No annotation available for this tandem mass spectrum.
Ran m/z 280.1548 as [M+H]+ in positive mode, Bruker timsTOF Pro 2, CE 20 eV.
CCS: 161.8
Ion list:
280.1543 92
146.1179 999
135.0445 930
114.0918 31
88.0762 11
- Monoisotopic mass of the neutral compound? 279.1471
- Precursor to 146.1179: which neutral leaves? C8H6O2
- Which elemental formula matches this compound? C15H21NO4
- What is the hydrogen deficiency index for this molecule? 6
- What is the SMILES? COCC1CN(C(=O)c2cccc(C)c2O)CC(C)O1
